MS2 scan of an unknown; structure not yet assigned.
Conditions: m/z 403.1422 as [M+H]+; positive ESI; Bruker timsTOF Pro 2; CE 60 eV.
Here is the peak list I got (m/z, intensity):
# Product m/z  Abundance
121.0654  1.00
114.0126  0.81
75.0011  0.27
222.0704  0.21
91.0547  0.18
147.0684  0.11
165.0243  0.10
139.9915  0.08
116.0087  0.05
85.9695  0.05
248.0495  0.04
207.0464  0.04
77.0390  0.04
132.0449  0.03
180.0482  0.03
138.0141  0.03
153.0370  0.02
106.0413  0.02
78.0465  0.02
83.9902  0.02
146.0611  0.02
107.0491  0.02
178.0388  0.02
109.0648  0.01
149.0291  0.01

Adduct [M+H]+ -> M = 403.1422 - 1.0073 = 402.1349 Da
166 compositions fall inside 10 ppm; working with C17H21F3N4O2S (+3.0 ppm; RDBE 8).
With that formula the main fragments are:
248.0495 C11H10N3O2S+, loss of C6H12F3N
139.9915 C4H2N3OS+, loss of C13H20F3NO
114.0126 C3H4N3S+, loss of C14H18F3NO2
91.0547 C7H7+, loss of C10H15F3N4O2S; benzyl/tropylium
77.0390 C6H5+, loss of C11H17F3N4O2S; phenyl
Fragment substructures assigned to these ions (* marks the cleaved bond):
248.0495 *C(=O)Nc1nnc(Cc2cccc(OC)c2)s1
139.9915 *Cc1nnc(NC(*)=O)s1
114.0126 *Cc1nnc(N*)s1
91.0547 *Cc1cccc(*)c1
The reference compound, COc1cccc(Cc2nnc(NC(=O)NC(C(C)(C)C)C(F)(F)F)s2)c1, has the formula C17H21F3N4O2S.
